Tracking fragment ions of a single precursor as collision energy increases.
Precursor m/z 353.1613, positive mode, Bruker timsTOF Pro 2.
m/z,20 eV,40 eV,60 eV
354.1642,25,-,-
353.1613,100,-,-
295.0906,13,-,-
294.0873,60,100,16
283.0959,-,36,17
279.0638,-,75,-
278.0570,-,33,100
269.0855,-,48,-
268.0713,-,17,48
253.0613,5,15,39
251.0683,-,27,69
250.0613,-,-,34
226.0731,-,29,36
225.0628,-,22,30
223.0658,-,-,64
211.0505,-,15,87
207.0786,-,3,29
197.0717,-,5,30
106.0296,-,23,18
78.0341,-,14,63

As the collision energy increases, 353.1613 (C19H21N4O3+) gives way to 278.0570 (C15H8N3O3+) as the dominant ion.
Q: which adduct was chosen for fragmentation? [M+H]+. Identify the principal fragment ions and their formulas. 294.0873 C16H12N3O3+, 278.0570 C15H8N3O3+, 269.0855 C17H9N4+, 268.0713 C14H10N3O3+, 253.0613 C14H9N2O3+, 250.0613 C14H8N3O2+, 226.0731 C13H10N2O2+, 211.0505 C12H7N2O2+. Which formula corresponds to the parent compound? C19H20N4O3. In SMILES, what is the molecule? COc1ccccc1-c1cc(C(=O)N2CCC(N)C2)c2c(C)noc2n1.
